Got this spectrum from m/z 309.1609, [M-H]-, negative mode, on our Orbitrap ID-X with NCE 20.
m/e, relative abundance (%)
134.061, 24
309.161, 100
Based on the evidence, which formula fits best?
C19H22N2O2
Peak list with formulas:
134.061 C8H8NO-
Give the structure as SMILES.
Cc1ccccc1C(=O)NCC(C)NC(=O)c1ccccc1C
Molecule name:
2-methyl-N-{1-methyl-2-[(2-methylbenzoyl)amino]ethyl}benzamide
